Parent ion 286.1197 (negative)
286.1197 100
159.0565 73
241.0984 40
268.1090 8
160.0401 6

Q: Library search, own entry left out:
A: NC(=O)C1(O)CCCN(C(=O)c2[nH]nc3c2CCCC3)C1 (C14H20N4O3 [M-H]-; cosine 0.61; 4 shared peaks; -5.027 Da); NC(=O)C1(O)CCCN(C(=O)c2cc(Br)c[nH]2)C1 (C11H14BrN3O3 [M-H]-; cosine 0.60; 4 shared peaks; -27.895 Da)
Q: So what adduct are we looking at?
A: [M-H]-
Q: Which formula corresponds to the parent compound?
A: C15H17N3O3
Q: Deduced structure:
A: NC(=O)C1(O)CCN(C(=O)c2cccc3cc[nH]c23)CC1
Q: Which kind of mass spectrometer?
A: Orbitrap ID-X
Q: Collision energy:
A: 20% (normalized)
